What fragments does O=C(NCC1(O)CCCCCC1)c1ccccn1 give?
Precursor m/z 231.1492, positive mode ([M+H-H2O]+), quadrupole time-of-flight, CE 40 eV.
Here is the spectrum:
30-100% | 78.034 [C5H4N+], 106.029 [C6H4NO+], 67.054 [C5H7+]
5-30% | 109.102 [C8H13+], 81.070 [C6H9+], 123.056 [C6H7N2O+]
0-5% | 65.039 [C5H5+], 91.055
Collision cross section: 151.3
